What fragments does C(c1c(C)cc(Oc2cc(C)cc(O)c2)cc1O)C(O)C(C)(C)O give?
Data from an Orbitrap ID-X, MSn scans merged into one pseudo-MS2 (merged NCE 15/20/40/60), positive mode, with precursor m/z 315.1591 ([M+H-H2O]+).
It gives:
STRONG (30-100%): 243.1018
MEDIUM (5-30%): 55.0177; 87.0438; 115.0390; 121.0647; 149.0597; 191.1068; 315.1578
